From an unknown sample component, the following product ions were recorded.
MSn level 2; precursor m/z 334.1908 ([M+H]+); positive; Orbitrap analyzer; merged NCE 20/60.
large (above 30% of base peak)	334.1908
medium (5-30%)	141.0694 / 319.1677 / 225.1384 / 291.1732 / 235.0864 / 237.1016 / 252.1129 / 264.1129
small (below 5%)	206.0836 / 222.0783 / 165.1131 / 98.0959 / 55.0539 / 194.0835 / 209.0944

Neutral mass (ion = [M+H]+): 334.1908 - 1.0073 = 333.1835 Da.
Candidates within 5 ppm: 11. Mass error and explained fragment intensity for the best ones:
C11H21F2N9O -0.6 ppm, 86%
C13H24F5N3O -1.3 ppm, 62%
C21H23N3O -1.8 ppm, 96%
C14H20FN9 +2.9 ppm, 58%
On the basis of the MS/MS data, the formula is C21H23N3O (-1.8 ppm; 12 rings and double bonds).
Subformula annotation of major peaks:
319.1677 C20H21N3O+, loss of a methyl radical (CH3)
264.1129 C16H14N3O+, loss of C5H10
252.1129 C15H14N3O+, loss of C6H10
237.1016 C15H13N2O+, loss of C6H11N
235.0864 C15H11N2O+, loss of C6H13N
222.0783 C14H10N2O+, loss of C7H14N
206.0836 C14H10N2+, loss of C7H14NO
Fragmentation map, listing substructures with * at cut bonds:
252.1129 *N(*)c1nc(-c2ccc(OC)cc2)nc2ccccc12
237.1016 *c1nc(-c2ccc(OC)cc2)nc2ccccc12
235.0864 *c1nc(-c2ccc(OC)cc2)nc2ccccc12
222.0783 *Oc1ccc(-c2nc(*)c3ccccc3n2)cc1
Hence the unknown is COc1ccc(-c2nc(N3CCCC(C)C3)c3ccccc3n2)cc1, corresponding to C21H23N3O.
